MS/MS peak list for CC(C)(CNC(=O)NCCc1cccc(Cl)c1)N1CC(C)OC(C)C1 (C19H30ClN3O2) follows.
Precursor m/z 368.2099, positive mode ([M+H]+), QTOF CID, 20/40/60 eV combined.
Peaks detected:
72.081|0.54 (C4H10N+)
98.097|0.12 (C6H12N+)
103.055|0.07 (C8H7+)
116.107|0.22 (C6H14NO+)
139.031|0.12 (C8H8Cl+)
253.111|0.47 (C13H18ClN2O+)
368.210|1.00 (C19H31ClN3O2+)
